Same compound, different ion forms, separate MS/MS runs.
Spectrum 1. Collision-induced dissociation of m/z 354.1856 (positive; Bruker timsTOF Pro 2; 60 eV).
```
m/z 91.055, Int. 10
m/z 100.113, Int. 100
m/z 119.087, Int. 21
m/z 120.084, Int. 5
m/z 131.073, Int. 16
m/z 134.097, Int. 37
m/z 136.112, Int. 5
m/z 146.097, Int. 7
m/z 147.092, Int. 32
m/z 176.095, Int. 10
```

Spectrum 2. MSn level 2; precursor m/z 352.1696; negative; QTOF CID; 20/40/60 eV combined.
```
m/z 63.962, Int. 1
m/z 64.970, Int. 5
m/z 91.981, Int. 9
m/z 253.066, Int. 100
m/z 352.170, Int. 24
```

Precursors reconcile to 353.1783 from 354.1856 as [M+H]+, 353.1769 from 352.1696 as [M-H]-.
1. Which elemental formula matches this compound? C17H27N3O3S
2. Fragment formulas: from the [M+H]+ precursor, 147.092 C9H11N2+, 134.097 C9H12N+, 131.073 C9H9N+, 119.087 C9H11+, 100.113 C6H14N+
3. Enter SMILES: Cc1cc(C)c(NC(=O)CNS(=O)(=O)N2CCC(C)CC2)c(C)c1
4. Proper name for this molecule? 2-{[(4-methylpiperidin-1-yl)sulfonyl]amino}-N-(2,4,6-trimethylphenyl)acetamide
